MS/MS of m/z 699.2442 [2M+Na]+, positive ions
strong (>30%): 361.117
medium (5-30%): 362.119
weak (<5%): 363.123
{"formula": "C19H18N2O4", "instrument": "Bruker timsTOF Pro 2", "collision_energy": "40 eV", "ccs": "251.7"}
